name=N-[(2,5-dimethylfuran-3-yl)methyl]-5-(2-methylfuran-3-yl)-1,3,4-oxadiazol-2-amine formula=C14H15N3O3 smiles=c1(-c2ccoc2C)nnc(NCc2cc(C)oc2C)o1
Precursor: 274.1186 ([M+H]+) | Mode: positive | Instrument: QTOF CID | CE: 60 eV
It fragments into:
                MZ  RelativeIntensity         Annotation
========================================================
            67.055                 28              C5H7+
            79.055                 69              C6H7+
            81.070                 75              C6H9+
            94.029                 36
            96.045                498
           106.027                 36
           106.030                242            C6H4NO+
           107.037                390            C6H5NO+
           109.065               1000             C7H9O+
           121.039                 20           C6H5N2O+
           144.078                 21
Ion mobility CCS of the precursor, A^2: 164.0
